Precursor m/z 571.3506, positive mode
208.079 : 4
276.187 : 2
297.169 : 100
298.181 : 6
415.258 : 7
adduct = [2M+Na]+
neutral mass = 274.1794
formula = C15H22N4O
fragments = 297.169 C15H22N4NaO+
instrument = Bruker timsTOF Pro 2
collision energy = 40 eV
